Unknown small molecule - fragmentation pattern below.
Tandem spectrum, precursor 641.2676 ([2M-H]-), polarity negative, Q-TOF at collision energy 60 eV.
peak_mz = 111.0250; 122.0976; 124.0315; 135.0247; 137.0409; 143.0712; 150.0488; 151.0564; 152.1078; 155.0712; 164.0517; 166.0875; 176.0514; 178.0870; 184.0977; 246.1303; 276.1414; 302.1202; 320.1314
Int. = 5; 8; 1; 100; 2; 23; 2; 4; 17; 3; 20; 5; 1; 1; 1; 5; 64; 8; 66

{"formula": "C17H20FNO4", "smiles": "C1COCCC1C(CNCc1cc2cc(F)ccc2o1)C(=O)O"}
